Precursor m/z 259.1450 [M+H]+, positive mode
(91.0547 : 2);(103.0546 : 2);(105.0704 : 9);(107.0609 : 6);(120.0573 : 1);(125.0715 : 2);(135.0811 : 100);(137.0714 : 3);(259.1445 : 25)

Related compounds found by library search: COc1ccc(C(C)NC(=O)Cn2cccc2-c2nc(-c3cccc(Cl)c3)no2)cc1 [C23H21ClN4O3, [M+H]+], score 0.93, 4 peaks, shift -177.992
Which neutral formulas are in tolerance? C7H20ClFN6O (+2.4 ppm), C13H23O3P (-2.9 ppm), C15H18N2O2 (+3.5 ppm), C9H20F2N2O4 (-5.4 ppm); 14 CHNOPSFCl formulas within 10 ppm
Which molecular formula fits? C15H18N2O2
Formula, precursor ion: C15H19N2O2+
Write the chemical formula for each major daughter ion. 137.0714 C7H9N2O+, 135.0811 C9H11O+, 107.0609 C6H7N2+, 105.0704 C8H9+
Loss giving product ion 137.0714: C8H10O
Compute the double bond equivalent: 8
Notes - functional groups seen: alcohol, methoxy, benzene ring, pyridine
Give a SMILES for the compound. O(C)Cc1ccc(CNc2ccc(CO)cn2)cc1
Name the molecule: [6-({[4-(methoxymethyl)phenyl]methyl}amino)pyridin-3-yl]methanol
MS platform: Bruker timsTOF Pro 2
Which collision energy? 20 eV
CCS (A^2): 164.4
